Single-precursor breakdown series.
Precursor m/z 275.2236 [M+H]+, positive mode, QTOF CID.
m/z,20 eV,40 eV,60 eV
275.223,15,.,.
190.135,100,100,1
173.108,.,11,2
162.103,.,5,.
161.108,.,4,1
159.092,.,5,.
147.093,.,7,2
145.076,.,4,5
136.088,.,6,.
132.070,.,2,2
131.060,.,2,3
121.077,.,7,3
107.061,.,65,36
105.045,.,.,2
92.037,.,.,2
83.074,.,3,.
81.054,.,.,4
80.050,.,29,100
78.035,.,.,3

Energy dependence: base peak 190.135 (C11H16N3+) at low CE -> 80.050 (C5H6N+) at high CE.
Q: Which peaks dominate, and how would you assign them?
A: 190.135 C11H16N3+; 173.108 C11H13N2+; 107.061 C6H7N2+; 80.050 C5H6N+
Q: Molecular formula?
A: C16H26N4
Q: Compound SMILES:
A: Nc1cc(CN2CCCC(N3CCCCC3)C2)ccn1
